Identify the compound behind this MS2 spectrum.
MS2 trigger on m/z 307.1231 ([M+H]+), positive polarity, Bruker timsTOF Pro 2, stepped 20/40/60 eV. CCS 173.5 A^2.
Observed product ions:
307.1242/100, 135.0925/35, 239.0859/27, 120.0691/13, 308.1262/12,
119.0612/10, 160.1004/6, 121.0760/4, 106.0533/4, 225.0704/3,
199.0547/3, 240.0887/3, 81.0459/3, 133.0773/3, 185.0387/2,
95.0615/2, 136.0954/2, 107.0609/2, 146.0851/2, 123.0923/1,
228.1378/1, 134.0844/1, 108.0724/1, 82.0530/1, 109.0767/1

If [M+H]+ is correct, the neutral compound is 307.1231 - 1.0073 = 306.1158 Da.
Considering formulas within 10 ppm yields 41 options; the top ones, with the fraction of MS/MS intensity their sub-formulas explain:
C11H19FN4O3S -1.2 ppm, 91%
C14H18N4O2S +2.5 ppm, 91%
C12H23N2O3PS -2.9 ppm, 91%
Explained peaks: C14H18N4O2S ties C11H19FN4O3S. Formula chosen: C14H18N4O2S (+2.5 ppm, RDBE 8).
Assigned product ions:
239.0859 C11H15N2O2S+, loss of C3H4N2
225.0704 C10H13N2O2S+, loss of C4H6N2
160.1004 C10H12N2+, loss of C4H7N2O2S
135.0925 C8H11N2+, loss of C6H8N2O2S
120.0691 C7H8N2+, loss of C7H11N2O2S
119.0612 C7H7N2+, loss of C7H12N2O2S
106.0533 C6H6N2+, loss of C8H13N2O2S
Note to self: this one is CS(=O)(=O)c1ccc(N2CCCC(c3ncc[nH]3)C2)nc1, C14H18N4O2S.
